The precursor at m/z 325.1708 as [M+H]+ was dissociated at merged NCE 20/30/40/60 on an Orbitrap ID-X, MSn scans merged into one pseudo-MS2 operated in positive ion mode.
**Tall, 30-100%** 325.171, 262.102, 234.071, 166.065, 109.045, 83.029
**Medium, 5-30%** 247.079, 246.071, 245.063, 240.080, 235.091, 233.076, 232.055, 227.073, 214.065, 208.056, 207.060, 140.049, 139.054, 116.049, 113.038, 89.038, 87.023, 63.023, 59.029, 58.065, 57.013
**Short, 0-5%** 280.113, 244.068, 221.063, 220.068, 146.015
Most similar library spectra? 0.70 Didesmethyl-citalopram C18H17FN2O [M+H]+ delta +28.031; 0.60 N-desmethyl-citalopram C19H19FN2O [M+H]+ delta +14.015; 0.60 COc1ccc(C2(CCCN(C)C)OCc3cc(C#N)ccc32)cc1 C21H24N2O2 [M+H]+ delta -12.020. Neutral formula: C20H21FN2O. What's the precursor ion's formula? C20H22FN2O+. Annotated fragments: 262.102 C18H13FN+; 234.071 C16H9FN+; 166.065 C12H8N+; 116.049 C8H6N+; 109.045 C7H6F+. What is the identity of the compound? Escitalopram. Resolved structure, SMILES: N(C)(C)CCCC1(c2ccc(F)cc2)OCc2cc(C#N)ccc21.
